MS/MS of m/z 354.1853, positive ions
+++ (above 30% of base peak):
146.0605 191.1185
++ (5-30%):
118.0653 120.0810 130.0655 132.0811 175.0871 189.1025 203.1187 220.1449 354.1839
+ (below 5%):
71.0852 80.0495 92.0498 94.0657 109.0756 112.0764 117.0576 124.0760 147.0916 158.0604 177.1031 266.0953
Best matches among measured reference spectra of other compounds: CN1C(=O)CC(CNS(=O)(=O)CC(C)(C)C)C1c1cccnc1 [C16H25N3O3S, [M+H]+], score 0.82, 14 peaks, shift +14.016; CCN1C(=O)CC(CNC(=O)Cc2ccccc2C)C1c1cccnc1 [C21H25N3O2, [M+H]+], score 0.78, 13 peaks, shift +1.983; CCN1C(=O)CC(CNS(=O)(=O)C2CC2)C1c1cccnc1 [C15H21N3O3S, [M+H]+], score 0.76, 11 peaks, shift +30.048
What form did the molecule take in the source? [M+H]+
What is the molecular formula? C17H27N3O3S
Label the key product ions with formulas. 220.1449 C12H18N3O+, 191.1185 C11H15N2O+, 189.1025 C11H13N2O+, 175.0871 C10H11N2O+, 146.0605 C9H8NO+, 132.0811 C9H10N+, 120.0810 C8H10N+, 118.0653 C8H8N+
Annotated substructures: lactam, sulfonamide, pyridine
Give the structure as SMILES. CCN1C(=O)CC(CNS(=O)(=O)CC(C)(C)C)C1c1cccnc1
MS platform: Bruker timsTOF Pro 2
Collision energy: 40 eV
CCS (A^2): 188.8
